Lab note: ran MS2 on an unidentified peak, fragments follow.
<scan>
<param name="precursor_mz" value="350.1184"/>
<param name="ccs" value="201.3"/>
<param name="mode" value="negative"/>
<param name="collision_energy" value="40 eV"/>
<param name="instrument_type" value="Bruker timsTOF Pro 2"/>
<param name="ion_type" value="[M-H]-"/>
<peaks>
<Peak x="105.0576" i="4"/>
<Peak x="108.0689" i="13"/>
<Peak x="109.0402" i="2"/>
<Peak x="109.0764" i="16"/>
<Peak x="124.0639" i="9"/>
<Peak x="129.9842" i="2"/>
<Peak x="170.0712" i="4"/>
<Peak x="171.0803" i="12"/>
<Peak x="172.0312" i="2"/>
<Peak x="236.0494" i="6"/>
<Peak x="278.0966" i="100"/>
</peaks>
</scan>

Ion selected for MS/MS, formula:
C16H20N3O4S-
Composition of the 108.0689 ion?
C6H8N2-
What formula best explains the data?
C16H21N3O4S
Double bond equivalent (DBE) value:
8
What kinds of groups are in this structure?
carboxylic acid, aniline nitrogen, sulfonamide, benzene ring, imidazole
Please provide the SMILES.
Cc1ccc(N(CCC(=O)O)S(=O)(=O)c2cn(C(C)C)cn2)cc1
